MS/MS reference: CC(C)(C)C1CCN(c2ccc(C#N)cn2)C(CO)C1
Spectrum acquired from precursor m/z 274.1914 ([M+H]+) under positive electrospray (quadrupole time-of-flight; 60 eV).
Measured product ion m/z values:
103.0295 999
132.0563 418
144.0562 287
105.0450 192
156.0561 124
76.0183 113
120.0562 110
158.0714 104
146.0713 74
170.0721 67
157.0627 64
184.0875 57
